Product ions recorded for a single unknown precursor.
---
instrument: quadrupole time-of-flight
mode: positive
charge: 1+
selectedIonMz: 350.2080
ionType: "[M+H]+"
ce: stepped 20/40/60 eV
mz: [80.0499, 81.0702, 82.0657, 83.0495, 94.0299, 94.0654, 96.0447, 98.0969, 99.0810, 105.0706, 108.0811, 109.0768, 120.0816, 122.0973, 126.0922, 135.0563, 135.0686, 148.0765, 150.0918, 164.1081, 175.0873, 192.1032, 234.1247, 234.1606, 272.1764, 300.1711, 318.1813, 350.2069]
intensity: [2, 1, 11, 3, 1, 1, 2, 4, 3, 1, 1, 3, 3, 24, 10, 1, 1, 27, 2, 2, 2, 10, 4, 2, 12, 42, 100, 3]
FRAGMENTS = 318.1813 C17H24N3O3+, 300.1711 C17H22N3O2+, 272.1764 C16H22N3O+, 148.0765 C9H10NO+, 122.0973 C8H12N+
FORMULA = C18H27N3O4
RDBE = 7
GROUPS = amide; alcohol; methoxy; piperidine
SMILES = C=CC(O)C(=O)N1CCC(Cc2nc(C3(OC)CCCC3)no2)CC1
